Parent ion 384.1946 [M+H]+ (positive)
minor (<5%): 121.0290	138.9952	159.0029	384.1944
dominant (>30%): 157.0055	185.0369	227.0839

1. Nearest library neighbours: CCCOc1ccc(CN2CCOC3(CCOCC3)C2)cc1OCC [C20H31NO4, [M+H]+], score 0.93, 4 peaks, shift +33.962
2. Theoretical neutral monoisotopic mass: 383.1863
3. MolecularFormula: C20H30ClNO4
4. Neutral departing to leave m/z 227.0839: C8H15NO2
5. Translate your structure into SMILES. CCCOc1c(Cl)cc(CN2CCOC3(CCOCC3)C2)cc1OCC
6. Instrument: Bruker timsTOF Pro 2
7. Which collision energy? 20/40/60 eV combined
8. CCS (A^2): 198.8
